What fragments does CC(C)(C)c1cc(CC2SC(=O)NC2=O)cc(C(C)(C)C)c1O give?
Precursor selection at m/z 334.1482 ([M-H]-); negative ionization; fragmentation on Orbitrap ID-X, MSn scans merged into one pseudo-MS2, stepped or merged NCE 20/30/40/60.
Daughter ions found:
abundant (>30%):
191.053, 206.077, 263.146, 334.147
less abundant (5-30%):
41.998, 72.975, 115.981, 190.045, 231.175
low abundance (<5%):
60.975, 150.014, 157.066, 159.081, 163.022, 247.115, 257.154
